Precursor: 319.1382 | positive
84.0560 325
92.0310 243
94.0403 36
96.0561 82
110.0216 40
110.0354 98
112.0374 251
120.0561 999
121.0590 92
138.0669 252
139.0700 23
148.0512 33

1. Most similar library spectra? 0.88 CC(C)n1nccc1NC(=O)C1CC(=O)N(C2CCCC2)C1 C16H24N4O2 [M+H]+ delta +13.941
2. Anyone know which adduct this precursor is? [M+H]+
3. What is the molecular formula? C13H17F3N4O2
4. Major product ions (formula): 120.0561 C6H6N3+; 112.0374 C3H5F3N+; 110.0354 C4H4N3O+; 92.0310 C3H4F2N+; 84.0560 C3H6N3+
5. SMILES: CC(C)n1nccc1NC(=O)C1CC(=O)N(CC(F)(F)F)C1
6. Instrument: Bruker timsTOF Pro 2
7. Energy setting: 60 eV
8. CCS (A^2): 164.3
